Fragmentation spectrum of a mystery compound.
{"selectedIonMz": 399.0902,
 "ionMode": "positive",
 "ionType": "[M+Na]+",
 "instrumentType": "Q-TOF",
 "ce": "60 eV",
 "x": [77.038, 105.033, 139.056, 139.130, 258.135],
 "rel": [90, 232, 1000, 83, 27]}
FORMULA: C17H17FN4O3S
SMILES: CCn1c(-c2ccccn2)nnc1S(=O)(=O)Cc1ccc(OC)c(F)c1
NAME: 2-{4-ethyl-5-[(3-fluoro-4-methoxyphenyl)methanesulfonyl]-4H-1,2,4-triazol-3-yl}pyridine
